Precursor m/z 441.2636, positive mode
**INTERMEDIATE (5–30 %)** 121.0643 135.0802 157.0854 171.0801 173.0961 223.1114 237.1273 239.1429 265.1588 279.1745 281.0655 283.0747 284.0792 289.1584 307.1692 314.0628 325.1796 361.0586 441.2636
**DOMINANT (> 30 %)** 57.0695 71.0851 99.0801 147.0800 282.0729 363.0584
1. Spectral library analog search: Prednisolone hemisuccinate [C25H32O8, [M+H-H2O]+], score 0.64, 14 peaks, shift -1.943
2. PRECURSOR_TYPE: [M+H-H2O]+
3. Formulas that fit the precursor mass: C27H38O6 (+0.1 ppm), C20H44ClN2O5P (-1.6 ppm), C22H41F3O4S (-1.9 ppm), C15H33F3N10O3 (-4.4 ppm); 55 CHNOPSFCl formulas within 5 ppm
4. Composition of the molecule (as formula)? C27H38O6
5. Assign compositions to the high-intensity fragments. 99.0801 C6H11O+, 71.0851 C5H11+, 57.0695 C4H9+
6. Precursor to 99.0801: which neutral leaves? C21H26O4
7. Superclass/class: Pregnane steroids
8. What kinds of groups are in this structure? ester; ketone; alcohol; steroid-type tetracycle
9. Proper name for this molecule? prednisolone tebutate
10. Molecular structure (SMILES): CC(C)(C)CC(=O)OCC(=O)C1(O)CCC2C3CCC4=CC(=O)C=CC4(C)C3C(O)CC21C
11. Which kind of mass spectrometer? Orbitrap ID-X
12. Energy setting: merged NCE 20/30/60
